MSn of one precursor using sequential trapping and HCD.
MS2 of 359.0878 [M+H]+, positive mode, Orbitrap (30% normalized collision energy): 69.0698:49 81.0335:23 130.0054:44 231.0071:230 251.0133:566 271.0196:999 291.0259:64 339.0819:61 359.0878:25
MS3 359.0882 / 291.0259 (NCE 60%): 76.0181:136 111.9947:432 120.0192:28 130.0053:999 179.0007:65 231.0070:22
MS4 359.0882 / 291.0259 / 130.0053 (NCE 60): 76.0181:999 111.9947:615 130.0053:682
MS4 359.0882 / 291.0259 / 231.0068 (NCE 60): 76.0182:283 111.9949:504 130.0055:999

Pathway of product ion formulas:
C15H15ClF3N4O+, minus C5H8 gives C10H7ClF3N4O+, minus F3H3 gives C10H4ClN4O+
Q: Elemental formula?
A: C15H14ClF3N4O
Q: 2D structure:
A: O=C(NC1CCCC1)c1cnn(-c2ncccc2Cl)c1C(F)(F)F
